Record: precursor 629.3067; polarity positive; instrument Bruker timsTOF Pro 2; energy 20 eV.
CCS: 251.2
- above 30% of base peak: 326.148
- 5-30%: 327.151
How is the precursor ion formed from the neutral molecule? [2M+Na]+
State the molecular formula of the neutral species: C16H21N3O3
Precursor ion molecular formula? C32H42N6NaO6+
Peak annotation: 326.148 C16H21N3NaO3+
rdbe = 8
